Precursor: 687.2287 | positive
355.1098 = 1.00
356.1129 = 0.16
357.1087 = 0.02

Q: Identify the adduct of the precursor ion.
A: [2M+Na]+
Q: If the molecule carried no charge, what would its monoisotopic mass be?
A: 332.1195
Q: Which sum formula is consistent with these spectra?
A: C17H20N2O3S
Q: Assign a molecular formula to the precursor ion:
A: C34H40N4NaO6S2+
Q: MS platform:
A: Bruker timsTOF Pro 2
Q: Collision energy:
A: 60 eV
Q: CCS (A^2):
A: 260.5
